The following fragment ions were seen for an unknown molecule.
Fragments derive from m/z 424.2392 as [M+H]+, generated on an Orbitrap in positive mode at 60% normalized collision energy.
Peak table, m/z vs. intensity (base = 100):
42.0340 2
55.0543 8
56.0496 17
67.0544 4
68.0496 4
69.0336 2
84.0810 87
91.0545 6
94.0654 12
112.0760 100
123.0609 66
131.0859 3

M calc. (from [M+H]+): 424.2392 - 1.0073 = 423.2319 Da
formula_candidates=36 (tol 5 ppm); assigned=C25H30FN3O2; error=-0.7 ppm; rdbe=12
Formulas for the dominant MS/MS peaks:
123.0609 C8H8F+, loss of C17H23N3O2
112.0760 C6H10NO+, loss of C19H21FN2O
94.0654 C6H8N+, loss of C19H23FN2O2
84.0810 C5H10N+, loss of C20H21FN2O2; tetrahydropyridinium (piperidine type)
56.0496 C3H6N+, loss of C22H25FN2O2
Proposed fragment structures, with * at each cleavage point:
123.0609 *Cc1ccc(C)c(F)c1
84.0810 *C1CCN(*)CC1
Note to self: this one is Cc1ccc(CNC(=O)C2CCN(C(=O)NC3CC(c4ccccc4)C3)CC2)cc1F, C25H30FN3O2.
